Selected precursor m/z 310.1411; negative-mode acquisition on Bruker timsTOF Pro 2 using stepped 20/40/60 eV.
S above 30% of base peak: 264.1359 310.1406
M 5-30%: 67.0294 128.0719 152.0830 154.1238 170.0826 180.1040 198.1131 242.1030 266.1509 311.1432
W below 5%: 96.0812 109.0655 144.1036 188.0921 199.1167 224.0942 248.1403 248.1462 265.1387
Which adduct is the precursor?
[M+HCOO]-
neutral_monoisotopic_mass:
265.1426
Possible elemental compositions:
C13H19N3O3 (+1.0 ppm), C10H20FN3O4 (-3.3 ppm), C8H20ClN7O (+4.2 ppm), C11H24NO4P (-5.3 ppm), C11H16FN7 (-8.4 ppm); 10 CHNOPSFCl formulas within 10 ppm
Which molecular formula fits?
C13H19N3O3
Output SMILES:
Cn1cc(CCC(=O)NC2CCCC2C(=O)O)cn1
